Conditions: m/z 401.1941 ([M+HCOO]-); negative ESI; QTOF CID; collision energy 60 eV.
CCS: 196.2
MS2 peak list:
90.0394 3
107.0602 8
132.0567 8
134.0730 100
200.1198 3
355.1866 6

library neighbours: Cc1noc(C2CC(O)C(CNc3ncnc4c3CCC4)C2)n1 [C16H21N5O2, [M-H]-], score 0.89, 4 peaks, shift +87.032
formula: C18H24N6O2
fragments: 355.1866 C18H23N6O2-, 200.1198 C12H14N3-, 134.0730 C7H8N3-, 132.0567 C7H6N3-, 107.0602 C6H7N2-
groups: alcohol; pyrimidine
smiles: OC1CC(c2nnc3n2CCOC3)CC1CNc1ncnc2c1CCC2
